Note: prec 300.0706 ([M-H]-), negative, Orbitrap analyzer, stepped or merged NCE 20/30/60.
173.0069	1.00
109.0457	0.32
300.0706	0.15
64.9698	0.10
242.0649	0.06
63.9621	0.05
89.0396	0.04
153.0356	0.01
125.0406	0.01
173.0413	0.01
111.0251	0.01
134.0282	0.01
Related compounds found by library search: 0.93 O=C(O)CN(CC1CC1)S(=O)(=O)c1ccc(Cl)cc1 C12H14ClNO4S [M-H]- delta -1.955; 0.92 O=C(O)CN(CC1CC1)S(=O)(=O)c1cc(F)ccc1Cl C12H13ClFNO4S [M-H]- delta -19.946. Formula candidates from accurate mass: C9H15N7OS2 (-0.2 ppm), C11H18F3NOS2 (-1.0 ppm), C14H9F2N5O (+1.2 ppm), C10H21Cl2N3OS (-1.2 ppm), C13H16FNO4S (-1.8 ppm); 20 CHNOPSFCl formulas within 5 ppm. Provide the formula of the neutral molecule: C13H16FNO4S. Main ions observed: 242.0649 C11H13FNO2S-, 109.0457 C7H6F-, 64.9698 HO2S-. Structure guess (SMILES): Cc1ccc(F)cc1S(=O)(=O)N(CC(=O)O)CC1CC1.
